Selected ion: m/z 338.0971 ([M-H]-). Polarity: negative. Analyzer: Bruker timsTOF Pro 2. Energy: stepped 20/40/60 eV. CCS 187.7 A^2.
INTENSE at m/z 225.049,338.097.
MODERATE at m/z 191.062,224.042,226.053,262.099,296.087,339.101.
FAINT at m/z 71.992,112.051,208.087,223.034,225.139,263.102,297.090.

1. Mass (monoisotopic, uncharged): 339.1041
2. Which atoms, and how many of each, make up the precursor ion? C18H16N3O2S-
3. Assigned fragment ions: 296.087 C16H14N3OS-; 225.049 C13H9N2S-; 224.042 C13H8N2S-
4. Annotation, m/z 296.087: C16H14N3OS-
5. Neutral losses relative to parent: C2H2O (ketene) to 296.087
6. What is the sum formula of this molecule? C18H17N3O2S
7. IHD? 12
8. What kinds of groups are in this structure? amide, benzene ring, thiazole
9. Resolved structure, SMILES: CC(=O)NC(C)C(=O)Nc1nc(-c2cccc3ccccc23)cs1
